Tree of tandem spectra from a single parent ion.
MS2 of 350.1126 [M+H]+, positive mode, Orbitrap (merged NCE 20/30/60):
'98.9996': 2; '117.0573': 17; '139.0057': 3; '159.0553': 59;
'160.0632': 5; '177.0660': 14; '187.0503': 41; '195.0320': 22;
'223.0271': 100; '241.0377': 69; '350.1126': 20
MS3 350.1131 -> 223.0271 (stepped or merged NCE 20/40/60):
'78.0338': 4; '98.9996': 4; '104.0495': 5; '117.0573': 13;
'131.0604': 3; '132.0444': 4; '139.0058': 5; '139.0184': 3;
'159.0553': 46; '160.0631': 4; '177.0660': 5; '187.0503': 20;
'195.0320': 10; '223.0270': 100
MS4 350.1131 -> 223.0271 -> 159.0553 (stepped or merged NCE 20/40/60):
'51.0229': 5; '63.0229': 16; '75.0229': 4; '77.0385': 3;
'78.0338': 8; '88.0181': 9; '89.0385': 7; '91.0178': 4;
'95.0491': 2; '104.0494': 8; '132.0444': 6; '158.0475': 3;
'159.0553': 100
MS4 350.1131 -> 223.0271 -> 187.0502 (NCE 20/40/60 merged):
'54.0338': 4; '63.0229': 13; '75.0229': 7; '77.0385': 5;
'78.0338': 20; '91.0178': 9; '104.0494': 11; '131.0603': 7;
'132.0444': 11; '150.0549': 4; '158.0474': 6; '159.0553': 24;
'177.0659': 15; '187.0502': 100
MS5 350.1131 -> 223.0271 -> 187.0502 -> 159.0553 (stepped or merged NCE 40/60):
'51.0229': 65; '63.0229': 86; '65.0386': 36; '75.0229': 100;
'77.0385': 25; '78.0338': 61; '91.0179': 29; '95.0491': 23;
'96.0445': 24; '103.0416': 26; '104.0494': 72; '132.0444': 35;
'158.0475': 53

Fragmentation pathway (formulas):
C14H17ClN7O2+ -(C4H9N5)-> C10H8ClN2O2+ -(CHClO)-> C9H7N2O+
C14H17ClN7O2+ -(C4H9N5)-> C10H8ClN2O2+ -(ClH)-> C10H7N2O2+ -(CO)-> C9H7N2O+
Q: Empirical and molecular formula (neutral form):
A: C14H16ClN7O2
Q: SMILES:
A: CN(C)c1n[nH]c(NC(=O)c2ccc(Cl)c(N3CCNC3=O)c2)n1
